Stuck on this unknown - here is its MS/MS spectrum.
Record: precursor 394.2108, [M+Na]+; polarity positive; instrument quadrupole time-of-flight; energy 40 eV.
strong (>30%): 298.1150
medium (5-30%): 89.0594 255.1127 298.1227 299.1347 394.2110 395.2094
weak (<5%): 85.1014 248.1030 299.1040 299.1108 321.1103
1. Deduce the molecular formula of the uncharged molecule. C21H29N3O3
2. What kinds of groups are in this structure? amide; piperidine; furan
3. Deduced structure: Cc1occc1C(=O)N1CCCC(Cc2nc(C3CCCCCC3)no2)C1
